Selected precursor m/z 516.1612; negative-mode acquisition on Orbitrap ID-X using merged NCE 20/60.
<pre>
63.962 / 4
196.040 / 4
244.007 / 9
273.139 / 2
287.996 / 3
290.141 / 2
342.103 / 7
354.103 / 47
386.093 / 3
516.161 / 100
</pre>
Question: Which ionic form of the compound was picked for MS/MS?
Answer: [M-H]-
Question: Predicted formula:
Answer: C25H31N3O5S2
Question: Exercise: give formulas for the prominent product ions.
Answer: 63.962 O2S-
Question: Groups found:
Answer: sulfonamide, benzene ring
Question: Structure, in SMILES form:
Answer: O=S(=O)(NC1CCCCC1)c1ccc2c(c1)C(=NO)c1cc(S(=O)(=O)NC3CCCCC3)ccc1-2
Question: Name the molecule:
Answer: FIN56
